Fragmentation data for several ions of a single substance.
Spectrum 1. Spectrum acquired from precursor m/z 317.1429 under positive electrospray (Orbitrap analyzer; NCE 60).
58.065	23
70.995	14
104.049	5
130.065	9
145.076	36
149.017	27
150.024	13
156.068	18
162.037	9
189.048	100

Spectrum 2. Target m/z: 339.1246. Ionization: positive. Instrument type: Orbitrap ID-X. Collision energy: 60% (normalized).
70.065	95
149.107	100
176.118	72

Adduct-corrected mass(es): 316.1356 from 317.1429 as [M+H]+; 316.1354 from 339.1246 as [M+Na]+.
- State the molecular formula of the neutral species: C16H20N4OS
- Which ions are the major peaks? from the [M+H]+ precursor, 189.048 C10H9N2S+; 150.024 C7H6N2S+; 149.017 C7H5N2S+; 58.065 C3H8N+
- Structure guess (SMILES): CN1CCC(N(C)Cc2csc(Nc3ccccc3)n2)C1=O
